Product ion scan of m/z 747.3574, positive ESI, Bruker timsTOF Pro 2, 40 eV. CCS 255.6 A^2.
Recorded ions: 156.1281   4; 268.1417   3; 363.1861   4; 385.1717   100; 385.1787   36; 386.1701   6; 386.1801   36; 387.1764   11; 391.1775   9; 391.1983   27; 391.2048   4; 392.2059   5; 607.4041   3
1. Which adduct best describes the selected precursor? [2M+Na]+
2. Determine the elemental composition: C20H22N6O
3. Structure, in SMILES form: C1Cc2ccccc2CCC1CNC(=O)Nc1cnn(-c2ncccn2)c1
4. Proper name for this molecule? 3-[1-(pyrimidin-2-yl)-1H-pyrazol-4-yl]-1-({6,7,8,9-tetrahydro-5H-benzo[7]annulen-7-yl}methyl)urea
